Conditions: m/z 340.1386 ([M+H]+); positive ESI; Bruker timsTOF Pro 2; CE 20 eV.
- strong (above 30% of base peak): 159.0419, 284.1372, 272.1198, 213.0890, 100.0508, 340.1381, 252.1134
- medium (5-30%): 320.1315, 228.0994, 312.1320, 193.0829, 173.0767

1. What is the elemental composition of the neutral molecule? C15H16F3N5O
2. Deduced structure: O=C(Cn1cnnn1)NCC1(c2cccc(C(F)(F)F)c2)CCC1
